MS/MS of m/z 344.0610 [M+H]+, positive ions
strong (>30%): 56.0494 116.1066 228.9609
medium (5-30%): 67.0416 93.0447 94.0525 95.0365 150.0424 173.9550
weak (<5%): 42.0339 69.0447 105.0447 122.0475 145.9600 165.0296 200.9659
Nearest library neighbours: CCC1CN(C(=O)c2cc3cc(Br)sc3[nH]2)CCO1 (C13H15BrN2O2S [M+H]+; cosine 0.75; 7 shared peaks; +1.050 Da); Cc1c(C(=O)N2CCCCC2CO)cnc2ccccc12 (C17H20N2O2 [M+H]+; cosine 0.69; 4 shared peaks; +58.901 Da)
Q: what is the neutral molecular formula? C13H18BrN3O3
Interpreted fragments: 228.9609 C7H6BrN2O2+; 173.9550 C5H5BrNO+; 150.0424 C7H6N2O2+; 116.1066 C6H14NO+; 94.0525 C5H6N2+; 93.0447 C5H5N2+; 67.0416 C4H5N+; 56.0494 C3H6N+
Connectivity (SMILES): CC(C)OC1CN(C(=O)Nc2cn(C)cc(Br)c2=O)C1
Which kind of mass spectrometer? Orbitrap ID-X, MSn scans merged into one pseudo-MS2
CE: NCE 15/20/40/60 merged
